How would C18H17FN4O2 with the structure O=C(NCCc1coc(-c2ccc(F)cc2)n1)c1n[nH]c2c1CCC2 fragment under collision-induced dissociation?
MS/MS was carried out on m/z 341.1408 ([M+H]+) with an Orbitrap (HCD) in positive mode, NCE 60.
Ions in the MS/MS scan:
41.038: 14.7 [C3H5+]
43.018: 7.4 [C2H3O+]
69.033: 100.0
95.049: 4.3
109.044: 4.1 [C7H6F+]
115.054: 4.5
121.044: 3.6
122.040: 75.1
123.024: 11.9
133.044: 2.1
135.055: 45.4 [C7H7N2O+]
146.040: 2.6 [C9H5FN+]
153.066: 96.9
162.071: 15.3 [C10H9FN+]
164.050: 2.5 [C9H7FNO+]
178.066: 12.3 [C10H9FNO+]
190.066: 13.9 [C11H9FNO+]
